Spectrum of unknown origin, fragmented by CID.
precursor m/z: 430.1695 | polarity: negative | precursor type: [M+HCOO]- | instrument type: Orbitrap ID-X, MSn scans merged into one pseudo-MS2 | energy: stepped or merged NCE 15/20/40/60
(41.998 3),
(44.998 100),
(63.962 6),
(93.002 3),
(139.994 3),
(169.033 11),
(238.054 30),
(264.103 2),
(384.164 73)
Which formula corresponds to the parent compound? C22H27NO3S. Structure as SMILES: CCS(=O)(=O)c1ccc(C(C)NC(=O)C2(c3cccc(C)c3)CCC2)cc1.
